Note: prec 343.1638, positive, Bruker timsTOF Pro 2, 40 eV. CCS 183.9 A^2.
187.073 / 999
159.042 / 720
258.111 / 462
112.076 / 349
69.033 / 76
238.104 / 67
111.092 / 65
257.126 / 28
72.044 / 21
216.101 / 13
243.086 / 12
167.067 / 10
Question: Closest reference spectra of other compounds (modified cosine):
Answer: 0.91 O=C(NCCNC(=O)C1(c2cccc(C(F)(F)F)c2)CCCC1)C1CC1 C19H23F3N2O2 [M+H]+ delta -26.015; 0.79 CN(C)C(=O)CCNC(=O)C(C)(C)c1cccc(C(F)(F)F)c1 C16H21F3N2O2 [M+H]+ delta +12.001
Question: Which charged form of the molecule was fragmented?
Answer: [M+H]+
Question: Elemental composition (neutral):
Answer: C17H21F3N2O2
Question: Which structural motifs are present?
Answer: amide, benzene ring, trifluoromethyl
Question: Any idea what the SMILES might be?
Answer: CC(C)(C(=O)NCCNC(=O)C1CC1)c1cccc(C(F)(F)F)c1
